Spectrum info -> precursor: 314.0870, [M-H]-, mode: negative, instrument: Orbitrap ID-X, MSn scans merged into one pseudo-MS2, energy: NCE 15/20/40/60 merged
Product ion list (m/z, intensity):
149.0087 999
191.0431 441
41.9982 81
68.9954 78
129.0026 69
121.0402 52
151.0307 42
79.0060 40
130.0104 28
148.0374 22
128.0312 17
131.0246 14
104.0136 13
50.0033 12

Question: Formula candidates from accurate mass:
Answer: C12H12F3N5O2 (-0.1 ppm), C8H18ClN5O6 (-0.9 ppm), C11H23Cl2N3OS (+1.2 ppm), C12H20F3NOS2 (+1.4 ppm), C13H16F2N3O2P (-1.7 ppm); 23 CHNOPSFCl formulas within 5 ppm
Question: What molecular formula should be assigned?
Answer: C12H12F3N5O2
Question: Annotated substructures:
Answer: amide, pyrazole, trifluoromethyl
Question: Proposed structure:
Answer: CC(C(=O)Nc1cnn(C)c1)n1nc(C(F)(F)F)ccc1=O
